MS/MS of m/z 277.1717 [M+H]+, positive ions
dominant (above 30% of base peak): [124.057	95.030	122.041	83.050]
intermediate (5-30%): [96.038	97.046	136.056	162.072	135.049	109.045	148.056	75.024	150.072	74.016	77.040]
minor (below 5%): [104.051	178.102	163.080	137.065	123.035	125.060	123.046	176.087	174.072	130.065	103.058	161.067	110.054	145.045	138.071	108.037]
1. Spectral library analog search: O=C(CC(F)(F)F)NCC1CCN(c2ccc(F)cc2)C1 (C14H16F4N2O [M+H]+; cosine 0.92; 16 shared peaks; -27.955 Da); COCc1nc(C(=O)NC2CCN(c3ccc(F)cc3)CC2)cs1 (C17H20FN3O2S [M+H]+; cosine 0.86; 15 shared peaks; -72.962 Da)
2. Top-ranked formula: C16H21FN2O
3. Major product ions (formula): 124.057 C7H7FN+; 122.041 C7H5FN+; 97.046 C6H6F+; 95.030 C6H4F+; 83.050 C5H7O+
4. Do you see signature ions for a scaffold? 109.045 = fluorobenzyl
5. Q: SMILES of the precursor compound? CC1CC1C(=O)NC1CCN(c2ccc(F)cc2)CC1
6. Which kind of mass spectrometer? Bruker timsTOF Pro 2
7. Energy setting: 60 eV
8. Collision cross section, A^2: 166.1
